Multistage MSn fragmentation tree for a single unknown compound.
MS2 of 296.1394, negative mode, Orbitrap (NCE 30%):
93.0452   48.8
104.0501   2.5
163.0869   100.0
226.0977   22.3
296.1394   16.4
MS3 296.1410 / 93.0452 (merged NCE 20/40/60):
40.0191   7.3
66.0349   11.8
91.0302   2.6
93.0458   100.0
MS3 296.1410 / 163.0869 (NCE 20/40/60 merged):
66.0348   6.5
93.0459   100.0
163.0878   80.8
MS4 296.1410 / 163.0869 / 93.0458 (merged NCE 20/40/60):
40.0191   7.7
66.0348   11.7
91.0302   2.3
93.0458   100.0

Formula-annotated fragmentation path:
C17H18N3O2-, minus C12H13NO2 gives C5H5N2-
C17H18N3O2-, minus C8H7NO gives C9H11N2O-, minus C4H6O gives C5H5N2-
Question: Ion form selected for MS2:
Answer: [M-H]-
Question: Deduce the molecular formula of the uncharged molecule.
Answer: C17H19N3O2
Question: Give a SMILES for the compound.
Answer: CC(C)C(=O)Nc1cc(C(=O)NCc2ccccc2)ccn1
